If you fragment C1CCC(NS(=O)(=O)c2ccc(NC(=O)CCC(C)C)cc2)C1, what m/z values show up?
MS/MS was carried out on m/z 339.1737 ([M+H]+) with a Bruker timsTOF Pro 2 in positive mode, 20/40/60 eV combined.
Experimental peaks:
**0-5%** 80.0502,94.0656,118.0643,134.0597,135.0686,146.0587
**5-30%** 81.0708,92.0494,93.0575,108.0446,147.0680,156.0119,190.1226,339.1748
**30-100%** 254.0840,271.1115
